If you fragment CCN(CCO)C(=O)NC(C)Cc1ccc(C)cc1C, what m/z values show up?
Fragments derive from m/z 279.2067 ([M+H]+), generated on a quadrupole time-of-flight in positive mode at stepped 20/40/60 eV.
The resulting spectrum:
strong (>30%): 90.092 119.086
medium (5-30%): 72.082 147.118 91.055
weak (<5%): 279.207 117.071 105.070 190.123 104.063 103.055 88.077
CCS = 163.1
